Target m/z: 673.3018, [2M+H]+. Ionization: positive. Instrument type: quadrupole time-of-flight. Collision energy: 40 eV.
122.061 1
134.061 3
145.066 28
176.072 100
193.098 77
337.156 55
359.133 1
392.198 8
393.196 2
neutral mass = 336.1474
formula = C20H20N2O3
smiles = CC(=O)NCc1ccc(C(=O)NCCc2cc3ccccc3o2)cc1
